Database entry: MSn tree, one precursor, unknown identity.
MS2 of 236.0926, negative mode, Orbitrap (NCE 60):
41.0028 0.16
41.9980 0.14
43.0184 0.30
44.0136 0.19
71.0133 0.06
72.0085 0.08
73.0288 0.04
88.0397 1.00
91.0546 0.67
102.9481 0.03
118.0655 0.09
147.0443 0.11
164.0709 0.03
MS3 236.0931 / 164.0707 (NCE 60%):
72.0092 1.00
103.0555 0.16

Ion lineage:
C12H14NO4-, minus C3H4O2 gives C9H10NO2-
ADDUCT	[M-H]-
FORMULA	C12H15NO4
SMILES	c1ccccc1CC(NC(=O)C(C)O)C(=O)O
NAME	N-lactoyl-phenylalanine
